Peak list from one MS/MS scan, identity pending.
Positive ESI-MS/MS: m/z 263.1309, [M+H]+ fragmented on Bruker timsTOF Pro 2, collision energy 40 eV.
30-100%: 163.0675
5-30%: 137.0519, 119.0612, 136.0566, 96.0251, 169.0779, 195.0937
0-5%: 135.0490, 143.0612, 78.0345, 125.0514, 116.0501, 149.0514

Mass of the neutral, [M+H]+ basis: 263.1309 - 1.0073 = 262.1236 Da
Considering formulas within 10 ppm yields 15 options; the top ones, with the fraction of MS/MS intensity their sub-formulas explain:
C15H19ClN2 -0.2 ppm, 14%
C13H15FN4O +2.4 ppm, 100%
C13H18N4S -6.1 ppm, 17%
C16H14N4 +6.8 ppm, 20%
C8H18N6O2S +9.3 ppm, 82%
Only C13H15FN4O explains m/z 195.0937, assigning it to C10H12FN2O+; C8H18N6O2S does not.
The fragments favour C13H15FN4O (+2.4 ppm; RDBE 8).
Fragment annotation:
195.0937 C10H12FN2O+, loss of C3H4N2
169.0779 C8H10FN2O+, loss of C5H6N2
163.0675 C9H8FN2+, loss of C4H8N2O
137.0519 C7H6FN2+, loss of C6H10N2O
136.0566 C8H7FN+, loss of C5H9N3O
96.0251 C5H3FN+, loss of C8H13N3O
Final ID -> COC1CC(c2ncc[nH]2)N(c2ncccc2F)C1 | C13H15FN4O
